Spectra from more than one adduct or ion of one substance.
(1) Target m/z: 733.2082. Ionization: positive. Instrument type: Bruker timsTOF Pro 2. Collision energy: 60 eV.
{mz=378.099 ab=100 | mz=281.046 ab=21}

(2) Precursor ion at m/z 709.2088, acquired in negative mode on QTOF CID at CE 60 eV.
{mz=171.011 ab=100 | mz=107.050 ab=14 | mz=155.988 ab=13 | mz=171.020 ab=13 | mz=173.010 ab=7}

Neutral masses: 355.1095 from 733.2082 as [2M+Na]+, 355.1080 from 709.2088 as [2M-H]-.
Question: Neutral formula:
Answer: C16H21NO6S
Question: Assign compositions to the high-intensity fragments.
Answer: from the [2M-H]- precursor, 171.011 C7H7O3S-; 155.988 C6H4O3S-; 107.050 C7H7O-
Question: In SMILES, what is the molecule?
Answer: COc1ccc(S(=O)(=O)CC(C)C(=O)N2CCCC2C(=O)O)cc1
